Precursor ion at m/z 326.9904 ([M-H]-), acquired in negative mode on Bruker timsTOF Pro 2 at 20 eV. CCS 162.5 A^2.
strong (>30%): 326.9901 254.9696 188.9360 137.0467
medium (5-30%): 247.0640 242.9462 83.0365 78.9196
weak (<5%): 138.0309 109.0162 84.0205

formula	C11H10BrFN4O2
precursor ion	C11H9BrFN4O2-
fragments	247.0640 C11H8FN4O2-, 242.9462 C9H5BrFO2-, 188.9360 C6H3BrFO-, 137.0467 C5H5N4O-, 78.9196 Br-
smiles	CC(Oc1ccc(F)cc1Br)C(=O)Nc1nnc[nH]1
